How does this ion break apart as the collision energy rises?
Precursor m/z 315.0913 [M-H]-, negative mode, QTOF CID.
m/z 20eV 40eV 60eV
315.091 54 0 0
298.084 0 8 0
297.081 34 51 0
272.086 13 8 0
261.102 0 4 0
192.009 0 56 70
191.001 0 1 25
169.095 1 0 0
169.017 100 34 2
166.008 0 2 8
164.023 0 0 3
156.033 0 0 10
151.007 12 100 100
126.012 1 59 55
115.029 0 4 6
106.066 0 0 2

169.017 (C7H6ClN2O-) is most intense at low collision energy but is overtaken by 151.007 (C7H4ClN2-) at high collision energy.
Q: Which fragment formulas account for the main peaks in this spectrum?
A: 297.081 C17H14ClN2O-; 272.086 C16H15ClNO-; 191.001 C9H4ClN2O-; 169.017 C7H6ClN2O-; 156.033 C9H4N2O-; 151.007 C7H4ClN2-; 126.012 C6H5ClN-
Q: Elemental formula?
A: C17H17ClN2O2
Q: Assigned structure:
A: C(Cc1ccc(C)cc1)C(=O)Nc1ccc(Cl)cc1C(N)=O
Q: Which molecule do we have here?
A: 5-chloro-2-[3-(4-methylphenyl)propanamido]benzamide
